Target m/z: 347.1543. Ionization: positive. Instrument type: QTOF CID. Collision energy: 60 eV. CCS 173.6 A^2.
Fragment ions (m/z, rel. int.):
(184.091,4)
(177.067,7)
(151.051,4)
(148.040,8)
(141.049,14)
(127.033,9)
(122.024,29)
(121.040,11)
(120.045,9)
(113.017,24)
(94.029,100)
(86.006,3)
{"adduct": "[M+H]+", "precursor_ion": "C17H23N4O2S+", "fragments": "148.040 C8H6NO2+, 141.049 C6H9N2S+, 127.033 C5H7N2S+, 122.024 C6H4NO2+, 121.040 C6H5N2O+, 120.045 C7H6NO+, 113.017 C4H5N2S+, 94.029 C5H4NO+", "formula": "C17H22N4O2S", "rdbe": "9", "groups": "amide; pyridine; thiazole", "smiles": "CC(C)Oc1cccc(C(=O)N2CCCN(c3nccs3)CC2)n1"}
